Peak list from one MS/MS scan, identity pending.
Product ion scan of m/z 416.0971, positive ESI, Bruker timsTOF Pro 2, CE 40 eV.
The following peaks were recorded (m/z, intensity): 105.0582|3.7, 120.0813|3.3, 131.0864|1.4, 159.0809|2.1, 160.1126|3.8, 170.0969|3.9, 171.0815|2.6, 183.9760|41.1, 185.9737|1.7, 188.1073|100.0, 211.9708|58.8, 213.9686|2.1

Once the [M+H]+ adduct is accounted for, M = 416.0971 - 1.0073 = 415.0898 Da.
Allowing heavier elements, C20H22BrN3O2 fits at +0.7 ppm (RDBE 11).
Top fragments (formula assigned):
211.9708 C8H7BrNO+, loss of C12H16N2O
188.1073 C12H14NO+, loss of C8H9BrN2O
183.9760 C7H7BrN+, loss of C13H16N2O2
170.0969 C12H12N+, loss of C8H11BrN2O2
160.1126 C11H14N+, loss of C9H9BrN2O2
Fragment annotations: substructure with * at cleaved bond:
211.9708 *C(=O)Cc1nc(C)ccc1Br
188.1073 *C(CN1CCCC1=O)c1ccccc1
183.9760 *Cc1nc(C)ccc1Br
Solution: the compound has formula C20H22BrN3O2 and SMILES C1(=O)CCCN1CC(NC(=O)Cc1nc(C)ccc1Br)c1ccccc1.
